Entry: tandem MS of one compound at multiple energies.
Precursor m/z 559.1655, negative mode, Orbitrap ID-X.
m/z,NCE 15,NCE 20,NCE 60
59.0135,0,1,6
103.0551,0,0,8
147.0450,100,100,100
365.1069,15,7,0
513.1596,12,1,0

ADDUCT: [M+HCOO]-
FORMULA: C23H30O13
SMILES: C(OC(C)=O)C1OC(OC2(CO)OC(CO)C(OC(=O)C=Cc3ccccc3)C2O)C(O)C(O)C1O
